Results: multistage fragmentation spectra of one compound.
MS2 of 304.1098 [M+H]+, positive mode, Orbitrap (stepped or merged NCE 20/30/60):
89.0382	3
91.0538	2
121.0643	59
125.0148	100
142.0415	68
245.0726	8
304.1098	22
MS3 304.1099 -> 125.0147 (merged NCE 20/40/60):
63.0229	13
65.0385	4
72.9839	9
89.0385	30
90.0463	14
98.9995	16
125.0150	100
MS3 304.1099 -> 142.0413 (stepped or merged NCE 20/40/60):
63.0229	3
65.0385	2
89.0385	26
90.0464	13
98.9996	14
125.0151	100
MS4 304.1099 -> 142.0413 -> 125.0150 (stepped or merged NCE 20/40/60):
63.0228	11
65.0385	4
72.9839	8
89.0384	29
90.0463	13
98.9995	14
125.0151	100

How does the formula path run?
C17H19ClNO2+ -(C10H13NO2)-> C7H6Cl+
C17H19ClNO2+ -(C10H10O2)-> C7H9ClN+ -(H3N)-> C7H6Cl+
{"formula": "C17H18ClNO2", "smiles": "COc1ccc(CCC(=O)NCc2ccccc2Cl)cc1"}
